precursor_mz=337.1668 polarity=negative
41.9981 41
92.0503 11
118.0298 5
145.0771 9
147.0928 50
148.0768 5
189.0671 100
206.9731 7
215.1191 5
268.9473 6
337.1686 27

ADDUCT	[M-H]-
FORMULA	C19H22N4O2
PRECURSOR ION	C19H21N4O2-
FRAGMENTS	189.0671 C10H9N2O2-, 147.0928 C9H11N2-, 145.0771 C9H9N2-, 92.0503 C6H6N-, 41.9981 CNO-
SMILES	CCNC(=O)c1ccc(NC(=O)N2CCCC2c2cccnc2)cc1
INSTRUMENT	Orbitrap ID-X
COLLISION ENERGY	NCE 30
